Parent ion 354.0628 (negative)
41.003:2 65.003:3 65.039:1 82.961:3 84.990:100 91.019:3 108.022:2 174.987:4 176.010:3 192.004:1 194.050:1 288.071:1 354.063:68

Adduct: [M-H]-
Candidate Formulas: C19H17NO2S2 (0.0 ppm), C13H16F3NO5S (-0.1 ppm), C13H23Cl2N3S2 (-2.7 ppm); 54 CHNOPSFCl formulas within 5 ppm
Formula: C13H16F3NO5S
Fragments: 91.019 C6H3O-; 84.990 CF3O-
Smiles: COCC1CCN(S(=O)(=O)c2c(O)cccc2OC(F)(F)F)C1
Instrument: Orbitrap ID-X, MSn scans merged into one pseudo-MS2
Collision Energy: merged NCE 20/40/45/60
